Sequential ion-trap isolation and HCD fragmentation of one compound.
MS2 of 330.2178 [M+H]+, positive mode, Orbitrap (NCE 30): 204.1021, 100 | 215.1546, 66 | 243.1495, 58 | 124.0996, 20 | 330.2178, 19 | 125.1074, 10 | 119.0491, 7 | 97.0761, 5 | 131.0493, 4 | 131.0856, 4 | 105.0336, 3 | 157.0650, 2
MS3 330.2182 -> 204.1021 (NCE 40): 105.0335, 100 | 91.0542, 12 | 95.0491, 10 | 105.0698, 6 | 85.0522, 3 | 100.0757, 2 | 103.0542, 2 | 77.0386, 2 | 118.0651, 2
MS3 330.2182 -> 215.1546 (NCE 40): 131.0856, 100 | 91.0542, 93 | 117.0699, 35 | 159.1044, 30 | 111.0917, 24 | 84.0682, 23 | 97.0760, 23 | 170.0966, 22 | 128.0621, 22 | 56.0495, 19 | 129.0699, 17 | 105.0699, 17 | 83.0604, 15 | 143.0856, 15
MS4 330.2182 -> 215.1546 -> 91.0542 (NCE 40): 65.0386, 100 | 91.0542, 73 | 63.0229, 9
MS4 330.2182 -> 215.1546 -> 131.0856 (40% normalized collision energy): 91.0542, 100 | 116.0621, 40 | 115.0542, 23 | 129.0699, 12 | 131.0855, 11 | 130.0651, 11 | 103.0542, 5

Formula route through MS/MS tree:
C19H28N3O2+ -(C7H14N2)-> C12H14NO2+
C19H28N3O2+ -(C5H9NO2)-> C14H19N2+ -(C7H12N2)-> C7H7+
C19H28N3O2+ -(C5H9NO2)-> C14H19N2+ -(C4H8N2)-> C10H11+
Formula: C19H27N3O2. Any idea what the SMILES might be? O=C(c1ccc(CN2CCOCC2)cc1)N1CCN(C2CC2)CC1. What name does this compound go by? Bavisant.
